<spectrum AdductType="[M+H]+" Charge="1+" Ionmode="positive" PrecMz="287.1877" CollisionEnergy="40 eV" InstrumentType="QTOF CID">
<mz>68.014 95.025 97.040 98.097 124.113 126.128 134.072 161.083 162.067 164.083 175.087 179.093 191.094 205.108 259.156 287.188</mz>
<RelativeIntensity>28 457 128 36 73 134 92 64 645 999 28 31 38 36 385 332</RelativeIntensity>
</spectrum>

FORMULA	C16H22N4O
SMILES	CC1CC2(CCC2)CN1C(=O)c1cnc(C2CC2)nc1N
